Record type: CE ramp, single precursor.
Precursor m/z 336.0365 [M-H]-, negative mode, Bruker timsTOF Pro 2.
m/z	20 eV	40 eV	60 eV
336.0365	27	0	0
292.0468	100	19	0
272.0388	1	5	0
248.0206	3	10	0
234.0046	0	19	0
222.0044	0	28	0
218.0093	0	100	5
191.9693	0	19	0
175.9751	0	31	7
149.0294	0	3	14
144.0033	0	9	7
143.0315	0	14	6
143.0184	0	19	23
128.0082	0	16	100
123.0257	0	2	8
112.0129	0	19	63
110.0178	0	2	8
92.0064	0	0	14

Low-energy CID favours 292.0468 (C11H12F2NO4S-), whereas high-energy CID favours 128.0082 (C6H2F2O-).
Q: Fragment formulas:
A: 292.0468 C11H12F2NO4S-; 218.0093 C8H6F2NO2S-; 191.9693 C6H2F2O3S-; 175.9751 C6H2F2O2S-; 143.0315 C7H5F2O-; 128.0082 C6H2F2O-; 112.0129 C6H2F2-; 92.0064 C6HF-
Q: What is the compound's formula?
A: C12H13F2NO6S
Q: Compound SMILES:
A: COc1cc(F)c(S(=O)(=O)N2CCOC(C(=O)O)C2)cc1F
Q: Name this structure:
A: 4-(2,5-difluoro-4-methoxybenzenesulfonyl)morpholine-2-carboxylic acid
